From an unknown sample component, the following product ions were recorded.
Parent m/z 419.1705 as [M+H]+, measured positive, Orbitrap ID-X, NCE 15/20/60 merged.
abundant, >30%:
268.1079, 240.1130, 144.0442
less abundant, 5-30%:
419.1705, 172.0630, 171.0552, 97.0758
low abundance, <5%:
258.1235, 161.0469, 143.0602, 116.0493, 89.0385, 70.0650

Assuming [M+H]+, subtracting the adduct gives 419.1705 - 1.0073 = 418.1632 Da for the neutral.
Formula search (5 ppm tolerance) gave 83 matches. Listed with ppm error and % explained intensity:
C18H23ClN8O2 -0.1 ppm, 100%
C17H23N8O3P +0.4 ppm, 100%
C23H22N4O4 -2.1 ppm, 100%
Result: C23H22N4O4 (-2.1 ppm, RDBE 15). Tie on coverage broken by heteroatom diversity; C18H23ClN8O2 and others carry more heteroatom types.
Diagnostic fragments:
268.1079 C15H14N3O2+, loss of C8H9NO2
240.1130 C14H14N3O+, loss of C9H9NO3
172.0630 C10H8N2O+, loss of C13H15N2O3
171.0552 C10H7N2O+, loss of C13H16N2O3
144.0442 C9H6NO+, loss of C14H17N3O3
Substructure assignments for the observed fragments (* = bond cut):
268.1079 *C(=O)Cn1c(-c2nnc(CCC)o2)cc2ccccc21
240.1130 *Cn1c(-c2nnc(CCC)o2)cc2ccccc21
172.0630 *NC(=O)Cn1c(*)cc2ccccc21
171.0552 *NC(=O)Cn1c(*)cc2ccccc21
Candidate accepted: CCCc1nnc(-c2cc3ccccc3n2CC(=O)Nc2ccc3c(c2)OCCO3)o1, C23H22N4O4.
